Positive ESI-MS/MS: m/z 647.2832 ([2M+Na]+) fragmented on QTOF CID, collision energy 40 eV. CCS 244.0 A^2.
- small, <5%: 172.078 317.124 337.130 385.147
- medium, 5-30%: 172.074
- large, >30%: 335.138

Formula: C18H20N2O3
Smiles: O=C(NCCc1cccc(O)c1)NC1c2ccccc2CC1O
